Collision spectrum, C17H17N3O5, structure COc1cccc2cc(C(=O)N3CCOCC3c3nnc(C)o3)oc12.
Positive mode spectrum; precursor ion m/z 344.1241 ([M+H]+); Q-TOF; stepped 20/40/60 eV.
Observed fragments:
89.039;106(C7H5+) 91.055;33(C7H7+) 117.034;100(C8H5O+) 119.050;161(C8H7O+) 147.045;20(C9H7O2+) 175.040;999(C10H7O3+) 259.071;26 260.092;328(C14H14NO4+)
344.125;56(C17H18N3O5+)
Collision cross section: 178.7
